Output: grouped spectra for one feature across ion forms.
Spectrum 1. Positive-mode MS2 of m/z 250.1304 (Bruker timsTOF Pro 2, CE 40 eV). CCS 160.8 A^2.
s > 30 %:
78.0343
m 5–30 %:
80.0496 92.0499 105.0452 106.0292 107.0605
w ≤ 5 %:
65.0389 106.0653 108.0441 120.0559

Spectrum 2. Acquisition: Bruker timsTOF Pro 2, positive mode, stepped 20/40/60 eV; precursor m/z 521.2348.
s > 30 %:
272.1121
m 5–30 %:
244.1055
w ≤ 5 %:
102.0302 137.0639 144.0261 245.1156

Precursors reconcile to 249.1231 from 250.1304 as [M+H]+; 249.1228 from 521.2348 as [2M+Na]+.
FORMULA	C11H15N5O2
FRAGMENTS	from the [2M+Na]+ precursor, 272.1121 C11H15N5NaO2+
SMILES	CCOCC(O)Cn1nnnc1-c1ccccn1
